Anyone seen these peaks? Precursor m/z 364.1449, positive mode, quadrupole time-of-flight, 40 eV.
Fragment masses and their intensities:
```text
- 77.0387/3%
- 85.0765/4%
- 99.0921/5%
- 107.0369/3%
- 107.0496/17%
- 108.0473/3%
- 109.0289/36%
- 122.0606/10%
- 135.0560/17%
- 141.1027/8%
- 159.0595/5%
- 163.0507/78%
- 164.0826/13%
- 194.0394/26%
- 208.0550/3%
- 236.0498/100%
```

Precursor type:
[M+H]+
Top-ranked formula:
C16H21N5O3S
In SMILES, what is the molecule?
CC(=O)N1CCN(C(=O)CSc2nnc(-c3ccoc3C)n2C)CC1
